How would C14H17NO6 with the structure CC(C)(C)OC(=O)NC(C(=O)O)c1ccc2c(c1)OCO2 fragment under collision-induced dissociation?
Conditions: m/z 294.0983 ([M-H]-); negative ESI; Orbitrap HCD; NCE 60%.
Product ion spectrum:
        m/e intensity %
     41.003           8
     41.998           5
     57.034         100
     65.003           5
     68.998           3
     73.066          76
     90.035           6
     91.019          50
     93.035           8
    102.035           6
    105.022           3
    109.030          47
    116.014           3
    118.030          71
    120.046          56
    121.030          47
    122.061           3
    133.017           4
    146.025          12
    148.041          27
